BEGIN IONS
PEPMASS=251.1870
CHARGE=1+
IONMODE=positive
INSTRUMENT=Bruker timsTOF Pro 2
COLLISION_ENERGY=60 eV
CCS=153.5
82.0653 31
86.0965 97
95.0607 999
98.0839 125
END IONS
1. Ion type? [M+H]+
2. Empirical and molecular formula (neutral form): C13H22N4O
3. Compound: 1-(2-ethyl-4-methylpiperazin-1-yl)-2-(1-methyl-1H-pyrazol-4-yl)ethan-1-one
4. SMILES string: CCC1CN(C)CCN1C(=O)Cc1cnn(C)c1
